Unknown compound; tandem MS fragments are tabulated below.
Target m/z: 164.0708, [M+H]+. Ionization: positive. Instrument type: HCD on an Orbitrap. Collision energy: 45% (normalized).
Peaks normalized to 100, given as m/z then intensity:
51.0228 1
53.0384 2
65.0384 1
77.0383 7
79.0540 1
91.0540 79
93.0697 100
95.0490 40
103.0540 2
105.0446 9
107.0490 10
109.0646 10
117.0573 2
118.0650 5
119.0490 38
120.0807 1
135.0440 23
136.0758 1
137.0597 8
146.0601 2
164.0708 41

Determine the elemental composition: C9H9NO2. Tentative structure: O=C(O)c1ccc2c(c1)CNC2. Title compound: Isoindoline-5-carboxylic acid.
